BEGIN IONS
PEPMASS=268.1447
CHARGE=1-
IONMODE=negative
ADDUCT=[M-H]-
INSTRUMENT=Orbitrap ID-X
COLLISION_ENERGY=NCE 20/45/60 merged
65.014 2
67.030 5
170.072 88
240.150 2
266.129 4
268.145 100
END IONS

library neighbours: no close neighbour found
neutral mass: 269.1528
formula: C16H19N3O
name: (1S,2S)-2-[(2-phenylpyrimidin-4-yl)amino]cyclohexan-1-ol
smiles: OC1CCCCC1Nc1ccnc(-c2ccccc2)n1
